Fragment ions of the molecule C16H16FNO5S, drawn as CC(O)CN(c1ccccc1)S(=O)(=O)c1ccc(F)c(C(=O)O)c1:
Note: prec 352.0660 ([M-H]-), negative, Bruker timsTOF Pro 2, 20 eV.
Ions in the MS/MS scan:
"m/z (Th)","Abundance %","Ion"
"250.0343","100","C12H9FNO2S-"
"93.0353","18",""
"174.9862","7",""
"174.9920","3",""
